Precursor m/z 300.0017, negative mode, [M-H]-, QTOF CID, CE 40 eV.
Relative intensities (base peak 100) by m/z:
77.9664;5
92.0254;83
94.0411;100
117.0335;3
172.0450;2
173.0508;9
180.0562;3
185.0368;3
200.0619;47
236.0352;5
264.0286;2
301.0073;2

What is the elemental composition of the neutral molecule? C11H9ClFN3O2S. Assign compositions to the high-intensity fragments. 94.0411 C4H4N3-; 92.0254 C4H2N3-; 77.9664 NO2S-. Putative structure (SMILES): Cc1cc(S(=O)(=O)Nc2ncccn2)c(Cl)cc1F.
